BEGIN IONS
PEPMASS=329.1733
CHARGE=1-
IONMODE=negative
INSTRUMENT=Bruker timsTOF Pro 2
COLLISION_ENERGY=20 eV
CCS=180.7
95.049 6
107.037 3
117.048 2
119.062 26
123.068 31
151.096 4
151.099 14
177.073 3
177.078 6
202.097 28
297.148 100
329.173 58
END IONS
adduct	[M-H]-
formula	C16H22N6O2
smiles	COc1ncccc1CCNC(=O)C1Cn2c(C)nnc2CN1C
name	N-[2-(2-methoxypyridin-3-yl)ethyl]-3,7-dimethyl-5H,6H,7H,8H-[1,2,4]triazolo[4,3-a]pyrazine-6-carboxamide
